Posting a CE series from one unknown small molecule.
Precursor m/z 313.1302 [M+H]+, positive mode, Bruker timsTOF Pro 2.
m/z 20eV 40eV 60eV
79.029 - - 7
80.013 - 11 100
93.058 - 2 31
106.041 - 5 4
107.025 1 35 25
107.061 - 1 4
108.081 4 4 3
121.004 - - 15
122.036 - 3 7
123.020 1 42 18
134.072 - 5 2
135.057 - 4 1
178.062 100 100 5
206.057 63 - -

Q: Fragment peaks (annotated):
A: 206.057 C9H8N3O3+, 178.062 C8H8N3O2+, 121.004 C5HN2O2+, 107.025 C5H3N2O+, 93.058 C6H7N+
Q: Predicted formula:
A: C16H16N4O3
Q: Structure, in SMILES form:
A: CN(C(=O)Cn1c(=O)c(C#N)cn(CC)c1=O)c1ccccc1
